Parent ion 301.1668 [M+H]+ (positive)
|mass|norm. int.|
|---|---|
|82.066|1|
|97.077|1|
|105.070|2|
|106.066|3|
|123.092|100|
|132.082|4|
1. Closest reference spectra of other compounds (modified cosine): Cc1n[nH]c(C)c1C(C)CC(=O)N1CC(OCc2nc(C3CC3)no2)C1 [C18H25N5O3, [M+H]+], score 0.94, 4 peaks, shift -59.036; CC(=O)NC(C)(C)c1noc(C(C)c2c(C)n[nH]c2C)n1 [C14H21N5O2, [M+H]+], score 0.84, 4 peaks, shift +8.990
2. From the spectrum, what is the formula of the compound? C16H20N4O2
3. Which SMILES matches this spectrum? Cc1cc(C)n(C(C)C(=O)NC(C(N)=O)c2ccccc2)n1
4. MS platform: Bruker timsTOF Pro 2
5. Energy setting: 40 eV
6. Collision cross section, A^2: 171.2
